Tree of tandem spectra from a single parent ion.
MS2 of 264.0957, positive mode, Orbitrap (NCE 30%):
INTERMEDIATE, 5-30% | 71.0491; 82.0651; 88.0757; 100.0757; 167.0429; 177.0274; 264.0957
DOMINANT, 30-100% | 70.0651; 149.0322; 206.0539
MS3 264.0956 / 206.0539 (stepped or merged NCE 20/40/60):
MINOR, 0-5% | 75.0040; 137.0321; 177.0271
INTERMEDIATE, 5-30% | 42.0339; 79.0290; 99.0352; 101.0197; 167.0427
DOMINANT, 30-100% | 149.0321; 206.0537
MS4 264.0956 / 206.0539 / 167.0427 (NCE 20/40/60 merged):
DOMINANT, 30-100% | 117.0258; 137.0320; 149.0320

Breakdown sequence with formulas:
C10H13F3N3O2+, minus C3H6O gives C7H7F3N3O+, minus C2HN gives C5H6F3N2O+
Question: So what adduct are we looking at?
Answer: [M+H]+
Question: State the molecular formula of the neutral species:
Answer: C10H12F3N3O2
Question: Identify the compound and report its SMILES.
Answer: O=C(Cn1ccc(C(F)(F)F)n1)N1CC(CO)C1
